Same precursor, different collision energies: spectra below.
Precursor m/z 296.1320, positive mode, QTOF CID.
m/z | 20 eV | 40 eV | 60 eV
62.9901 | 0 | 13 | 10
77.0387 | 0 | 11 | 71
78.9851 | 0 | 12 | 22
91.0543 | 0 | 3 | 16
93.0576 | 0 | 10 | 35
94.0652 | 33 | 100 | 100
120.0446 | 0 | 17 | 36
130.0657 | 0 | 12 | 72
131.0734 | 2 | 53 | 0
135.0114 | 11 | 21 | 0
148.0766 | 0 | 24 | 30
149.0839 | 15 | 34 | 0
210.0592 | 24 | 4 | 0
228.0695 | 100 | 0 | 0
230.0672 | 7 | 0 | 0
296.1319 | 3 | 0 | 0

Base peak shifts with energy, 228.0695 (C10H14NO3S+) first, then 94.0652 (C6H8N+) at the top of the ramp.
Give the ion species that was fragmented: [M+H]+. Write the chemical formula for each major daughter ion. 228.0695 C10H14NO3S+; 210.0592 C10H12NO2S+; 149.0839 C9H11NO+; 148.0766 C9H10NO+; 135.0114 C4H7O3S+; 131.0734 C9H9N+; 130.0657 C9H8N+; 120.0446 C7H6NO+. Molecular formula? C15H21NO3S. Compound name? N-cyclopentyl-2-methanesulfonyl-N-phenylpropanamide. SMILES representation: CC(C(=O)N(c1ccccc1)C1CCCC1)S(C)(=O)=O.
